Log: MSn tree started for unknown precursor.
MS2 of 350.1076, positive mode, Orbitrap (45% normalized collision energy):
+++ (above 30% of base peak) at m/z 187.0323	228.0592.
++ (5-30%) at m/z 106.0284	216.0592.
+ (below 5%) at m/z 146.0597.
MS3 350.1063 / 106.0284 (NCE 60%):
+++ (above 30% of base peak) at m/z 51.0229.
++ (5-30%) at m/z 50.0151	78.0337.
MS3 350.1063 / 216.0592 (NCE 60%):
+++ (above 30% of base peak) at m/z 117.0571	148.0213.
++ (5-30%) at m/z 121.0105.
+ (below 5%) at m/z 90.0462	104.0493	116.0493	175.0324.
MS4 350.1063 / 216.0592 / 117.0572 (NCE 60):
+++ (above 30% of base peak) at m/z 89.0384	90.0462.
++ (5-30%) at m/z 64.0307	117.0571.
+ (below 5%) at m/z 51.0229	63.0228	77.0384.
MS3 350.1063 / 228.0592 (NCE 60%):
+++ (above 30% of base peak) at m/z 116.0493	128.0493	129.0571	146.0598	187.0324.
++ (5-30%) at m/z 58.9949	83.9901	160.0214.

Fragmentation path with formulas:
C18H16N5OS+, minus C12H12N4S gives C6H4NO+
C18H16N5OS+, minus C7H6N2O gives C11H10N3S+
C18H16N5OS+, minus C6H6N2O gives C12H10N3S+
Adduct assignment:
[M+H]+
What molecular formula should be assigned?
C18H15N5OS
What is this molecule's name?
N-({2-METHYL-6-PHENYLIMIDAZO[2,1-B][1,3,4]THIADIAZOL-5-YL}METHYL)PYRIDINE-3-CARBOXAMIDE
Elucidated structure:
Cc1nn2c(CNC(=O)c3cccnc3)c(-c3ccccc3)nc2s1
